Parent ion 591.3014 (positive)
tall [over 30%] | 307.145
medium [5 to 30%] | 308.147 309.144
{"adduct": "[2M+Na]+", "formula": "C14H24N2O2S", "instrument": "Bruker timsTOF Pro 2", "collision_energy": "40 eV", "ccs": "243.3"}
